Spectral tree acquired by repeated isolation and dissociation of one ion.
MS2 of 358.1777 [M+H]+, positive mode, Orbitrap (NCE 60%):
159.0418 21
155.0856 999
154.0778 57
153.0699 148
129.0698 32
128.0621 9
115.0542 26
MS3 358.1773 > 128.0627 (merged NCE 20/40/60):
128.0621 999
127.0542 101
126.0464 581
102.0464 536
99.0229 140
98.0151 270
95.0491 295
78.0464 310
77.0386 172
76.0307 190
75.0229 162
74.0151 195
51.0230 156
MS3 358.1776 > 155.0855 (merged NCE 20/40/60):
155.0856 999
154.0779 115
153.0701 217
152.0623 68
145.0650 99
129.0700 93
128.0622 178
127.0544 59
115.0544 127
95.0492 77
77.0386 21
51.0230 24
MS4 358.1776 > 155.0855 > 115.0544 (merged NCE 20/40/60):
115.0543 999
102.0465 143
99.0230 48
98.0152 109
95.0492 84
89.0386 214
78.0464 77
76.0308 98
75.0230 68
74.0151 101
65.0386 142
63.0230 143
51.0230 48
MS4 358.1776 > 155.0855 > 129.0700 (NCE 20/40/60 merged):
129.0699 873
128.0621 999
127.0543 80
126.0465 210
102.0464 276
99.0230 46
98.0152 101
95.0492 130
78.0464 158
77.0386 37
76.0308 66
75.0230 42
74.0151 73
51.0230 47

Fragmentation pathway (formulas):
C22H23F3N+ -(C12H15F3N)-> C10H8+
C22H23F3N+ -(C10H12F3N)-> C12H11+ -(C3H4)-> C9H7+
C22H23F3N+ -(C10H12F3N)-> C12H11+ -(C2H2)-> C10H9+
Formula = C22H22F3N
Smiles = CC(NCCCc1cccc(C(F)(F)F)c1)c1cccc2ccccc12
Name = Cinacalcet
